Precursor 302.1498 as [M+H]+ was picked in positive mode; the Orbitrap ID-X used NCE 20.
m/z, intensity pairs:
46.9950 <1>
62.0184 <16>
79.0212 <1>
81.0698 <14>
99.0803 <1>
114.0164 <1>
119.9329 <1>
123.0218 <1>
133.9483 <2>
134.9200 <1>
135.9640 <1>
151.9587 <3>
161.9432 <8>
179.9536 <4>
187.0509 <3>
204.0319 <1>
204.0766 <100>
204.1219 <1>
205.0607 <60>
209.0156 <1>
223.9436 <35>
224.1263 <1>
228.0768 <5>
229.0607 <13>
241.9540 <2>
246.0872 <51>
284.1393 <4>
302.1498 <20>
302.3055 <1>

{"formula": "C16H19N3O3", "rdbe": "9", "smiles": "CC1(C)CC(NC(=O)c2cc(-c3ccccc3O)n[nH]2)CO1"}
